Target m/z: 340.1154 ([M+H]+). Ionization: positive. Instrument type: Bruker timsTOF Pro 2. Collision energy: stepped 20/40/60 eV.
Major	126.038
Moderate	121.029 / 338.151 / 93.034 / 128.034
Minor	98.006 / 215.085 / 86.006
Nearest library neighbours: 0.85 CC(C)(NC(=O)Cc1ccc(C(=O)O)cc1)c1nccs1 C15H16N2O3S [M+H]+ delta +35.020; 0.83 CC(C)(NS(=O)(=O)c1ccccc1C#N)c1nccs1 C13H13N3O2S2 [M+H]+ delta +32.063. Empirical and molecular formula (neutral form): C15H21N3O2S2. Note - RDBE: 7. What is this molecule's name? 3-(dimethylamino)-4-methyl-N-[2-(1,3-thiazol-2-yl)propan-2-yl]benzene-1-sulfonamide. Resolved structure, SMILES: Cc1ccc(S(=O)(=O)NC(C)(C)c2nccs2)cc1N(C)C.
